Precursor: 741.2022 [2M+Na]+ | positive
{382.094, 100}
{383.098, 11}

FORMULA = C16H17N5O3S
INSTRUMENT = Bruker timsTOF Pro 2
COLLISION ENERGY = 40 eV
CCS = 254.5
